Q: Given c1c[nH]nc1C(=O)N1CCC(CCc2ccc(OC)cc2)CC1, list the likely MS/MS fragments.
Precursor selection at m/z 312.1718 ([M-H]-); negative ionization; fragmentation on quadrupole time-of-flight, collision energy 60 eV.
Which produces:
- High, >30%: 119.0503
- Mid, 5-30%: 147.0826 / 202.1245
